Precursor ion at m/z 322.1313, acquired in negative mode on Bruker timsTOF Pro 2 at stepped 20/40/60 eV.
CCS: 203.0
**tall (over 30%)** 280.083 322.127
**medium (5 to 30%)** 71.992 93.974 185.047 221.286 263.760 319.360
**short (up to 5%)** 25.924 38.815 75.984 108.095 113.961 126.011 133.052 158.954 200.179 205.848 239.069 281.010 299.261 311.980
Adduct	[M-H]-
Formula	C17H17N5O2
Smiles	CC(C)Oc1ccc(C(=O)Nc2cccc(-c3nnc[nH]3)c2)cn1
Name	6-(propan-2-yloxy)-N-[3-(4H-1,2,4-triazol-3-yl)phenyl]pyridine-3-carboxamide
